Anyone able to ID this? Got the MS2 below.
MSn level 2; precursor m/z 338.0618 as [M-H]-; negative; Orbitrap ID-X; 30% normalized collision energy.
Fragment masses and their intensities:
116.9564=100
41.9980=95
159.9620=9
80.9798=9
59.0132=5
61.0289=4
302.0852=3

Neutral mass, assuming [M-H]-: 338.0618 + 1.0073 = 339.0691 Da.
Accurate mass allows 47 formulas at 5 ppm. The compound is C16H18ClNO3S (-1.5 ppm, 8 rings plus double bonds).
Annotated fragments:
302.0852 C16H16NO3S-, loss of hydrogen chloride (ClH)
159.9620 C5H3ClNOS-, loss of C11H14O2
116.9564 C4H2ClS-, loss of C12H15NO3
80.9798 C4HS-, loss of C12H16ClNO3
61.0289 C2H5O2-, loss of C14H12ClNOS
59.0132 C2H3O2-, loss of C14H14ClNOS
41.9980 CNO-, loss of C15H17ClO2S; cyanate
Fragment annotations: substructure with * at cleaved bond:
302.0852 *c1ccc(C(=O)NCC(OCCO)c2ccc(C)cc2)s1
159.9620 *NC(=O)c1ccc(Cl)s1
116.9564 *c1ccc(Cl)s1
80.9798 *c1ccc(*)s1
What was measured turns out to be c1(C(=O)NCC(OCCO)c2ccc(C)cc2)ccc(Cl)s1, i.e. C16H18ClNO3S.
